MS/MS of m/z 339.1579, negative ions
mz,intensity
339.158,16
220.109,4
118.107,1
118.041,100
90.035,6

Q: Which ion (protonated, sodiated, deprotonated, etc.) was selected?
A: [M-H]-
Q: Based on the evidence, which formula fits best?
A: C17H20N6O2
Q: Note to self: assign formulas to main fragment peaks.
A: 220.109 C11H14N3O2-, 118.041 C6H4N3-, 90.035 C6H4N-
Q: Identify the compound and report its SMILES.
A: CC1Cc2c(C(=O)NCCn3nnc4ccccc43)n[nH]c2C(C)O1
Q: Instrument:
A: Bruker timsTOF Pro 2
Q: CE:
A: stepped 20/40/60 eV
Q: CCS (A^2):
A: 185.2
